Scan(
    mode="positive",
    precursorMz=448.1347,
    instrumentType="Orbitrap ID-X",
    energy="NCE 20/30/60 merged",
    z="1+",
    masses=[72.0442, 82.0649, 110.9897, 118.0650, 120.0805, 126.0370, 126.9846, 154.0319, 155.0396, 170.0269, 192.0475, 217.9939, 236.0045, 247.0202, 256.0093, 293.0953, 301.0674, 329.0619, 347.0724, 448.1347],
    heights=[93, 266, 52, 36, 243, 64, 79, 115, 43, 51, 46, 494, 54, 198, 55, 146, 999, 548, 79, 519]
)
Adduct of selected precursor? [M+H]+
Possible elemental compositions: C14H28ClFN5O4PS (+0.5 ppm), C21H25N3O4S2 (-2.7 ppm), C21H17N7O5 (-3.8 ppm); 127 CHNOPSFCl formulas within 5 ppm
Composition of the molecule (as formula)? C21H25N3O4S2
Ion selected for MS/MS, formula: C21H26N3O4S2+
Structural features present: amide; sulfonamide; benzene ring; piperidine; thiophene
Any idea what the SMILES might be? N(C)(C)C(=O)c1csc(S(=O)(=O)N2CCC(C(=O)N3CCc4ccccc43)CC2)c1
Assigned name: 5-{[4-(2,3-DIHYDRO-1H-INDOLE-1-CARBONYL)PIPERIDIN-1-YL]SULFONYL}-N,N-DIMETHYLTHIOPHENE-3-CARBOXAMIDE
